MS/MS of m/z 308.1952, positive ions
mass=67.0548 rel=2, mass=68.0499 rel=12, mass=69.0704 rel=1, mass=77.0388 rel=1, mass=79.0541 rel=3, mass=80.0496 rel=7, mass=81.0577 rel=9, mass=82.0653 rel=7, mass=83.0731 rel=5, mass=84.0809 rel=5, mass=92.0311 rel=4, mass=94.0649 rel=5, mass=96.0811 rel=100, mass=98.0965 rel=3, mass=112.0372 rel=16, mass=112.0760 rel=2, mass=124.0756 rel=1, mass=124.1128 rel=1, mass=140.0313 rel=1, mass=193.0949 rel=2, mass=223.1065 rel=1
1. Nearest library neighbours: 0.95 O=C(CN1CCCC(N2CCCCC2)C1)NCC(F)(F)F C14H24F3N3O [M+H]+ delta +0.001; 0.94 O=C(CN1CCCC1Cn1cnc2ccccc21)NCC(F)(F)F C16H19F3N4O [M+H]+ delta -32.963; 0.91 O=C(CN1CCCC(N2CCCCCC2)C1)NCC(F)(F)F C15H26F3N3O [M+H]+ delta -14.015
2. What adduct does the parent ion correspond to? [M+H]+
3. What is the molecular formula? C14H24F3N3O
4. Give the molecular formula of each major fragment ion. 112.0372 C3H5F3N+, 96.0811 C6H10N+, 68.0499 C4H6N+
5. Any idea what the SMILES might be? O=C(CN1CCCC1CN1CCCCC1)NCC(F)(F)F
6. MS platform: Bruker timsTOF Pro 2
7. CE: 60 eV
8. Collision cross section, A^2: 166.7
